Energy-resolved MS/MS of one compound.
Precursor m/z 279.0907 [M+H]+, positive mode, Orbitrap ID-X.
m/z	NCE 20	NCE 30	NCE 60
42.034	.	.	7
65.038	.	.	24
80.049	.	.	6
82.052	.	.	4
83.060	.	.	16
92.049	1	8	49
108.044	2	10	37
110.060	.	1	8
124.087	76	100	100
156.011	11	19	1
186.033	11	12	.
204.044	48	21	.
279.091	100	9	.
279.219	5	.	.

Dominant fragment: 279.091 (C12H15N4O2S+) at low energy, 124.087 (C6H10N3+) at high energy.
formula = C12H14N4O2S
name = Sulfisomidine
smiles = Cc1cc(NS(=O)(=O)c2ccc(N)cc2)nc(C)n1
